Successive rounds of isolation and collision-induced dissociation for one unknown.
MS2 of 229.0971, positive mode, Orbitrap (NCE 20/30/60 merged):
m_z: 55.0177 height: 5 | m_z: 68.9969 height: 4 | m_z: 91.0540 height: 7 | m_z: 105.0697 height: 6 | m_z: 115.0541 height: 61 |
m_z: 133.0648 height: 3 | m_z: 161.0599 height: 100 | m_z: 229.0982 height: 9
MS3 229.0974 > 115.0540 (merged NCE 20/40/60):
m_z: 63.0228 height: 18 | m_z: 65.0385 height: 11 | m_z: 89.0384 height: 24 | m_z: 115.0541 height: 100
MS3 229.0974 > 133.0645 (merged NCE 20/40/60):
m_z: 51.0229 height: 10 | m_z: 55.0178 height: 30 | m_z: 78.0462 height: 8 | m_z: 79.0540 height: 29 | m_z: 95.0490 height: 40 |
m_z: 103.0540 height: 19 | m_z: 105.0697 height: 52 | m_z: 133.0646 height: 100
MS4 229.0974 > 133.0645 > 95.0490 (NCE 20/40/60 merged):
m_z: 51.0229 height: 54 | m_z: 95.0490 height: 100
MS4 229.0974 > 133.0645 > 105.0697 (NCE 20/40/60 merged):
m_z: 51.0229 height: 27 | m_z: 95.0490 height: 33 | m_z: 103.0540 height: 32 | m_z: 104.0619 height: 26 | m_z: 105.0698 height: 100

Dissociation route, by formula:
C13H13N2O2+ -(C4H6N2O2)-> C9H7+
C13H13N2O2+ -(C4H4N2O)-> C9H9O+ -(C3H2)-> C6H7O+
C13H13N2O2+ -(C4H4N2O)-> C9H9O+ -(CO)-> C8H9+
ADDUCT: [M+H]+
FORMULA: C13H12N2O2
NAME: ozagrel
SMILES: O=C(O)C=Cc1ccc(Cn2ccnc2)cc1
